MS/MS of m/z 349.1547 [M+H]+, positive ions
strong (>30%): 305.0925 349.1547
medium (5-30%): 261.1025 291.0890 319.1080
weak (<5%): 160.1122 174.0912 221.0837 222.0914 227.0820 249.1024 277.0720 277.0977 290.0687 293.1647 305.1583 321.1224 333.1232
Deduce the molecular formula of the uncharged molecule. C21H20N2O3. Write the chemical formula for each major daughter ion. 319.1080 C19H15N2O3+; 305.0925 C18H13N2O3+; 277.0977 C17H13N2O2+; 261.1025 C17H13N2O+. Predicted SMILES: CCN(CC)c1ccc2cc(-c3nc4cc(C)ccc4o3)c(=O)oc2c1. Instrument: Orbitrap ID-X. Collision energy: stepped or merged NCE 20/60.
